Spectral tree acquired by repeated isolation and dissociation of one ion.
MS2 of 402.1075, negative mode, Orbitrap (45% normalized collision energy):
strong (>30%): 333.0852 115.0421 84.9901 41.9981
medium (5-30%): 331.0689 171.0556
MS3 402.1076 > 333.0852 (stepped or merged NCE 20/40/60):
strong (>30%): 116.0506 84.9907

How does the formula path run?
C20H15F3N3O3- -(C3H3NO)-> C17H12F3N2O2-
adduct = [M-H]-
formula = C20H16F3N3O3
smiles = C1CN(C(=O)c2ccc3cc[nH]c3c2)C(c2ccc(OC(F)(F)F)cc2)C(=O)N1
